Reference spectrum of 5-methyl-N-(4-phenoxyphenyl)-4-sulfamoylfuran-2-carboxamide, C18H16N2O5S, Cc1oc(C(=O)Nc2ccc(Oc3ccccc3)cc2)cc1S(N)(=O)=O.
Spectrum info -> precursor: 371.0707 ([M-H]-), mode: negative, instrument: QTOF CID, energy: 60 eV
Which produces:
peak_mz | 61.9712 | 63.9628 | 77.9664 | 79.9817 | 107.0135 | 157.0530 | 184.0396 | 185.0473
I | 26 | 12 | 17 | 100 | 5 | 5 | 2 | 11
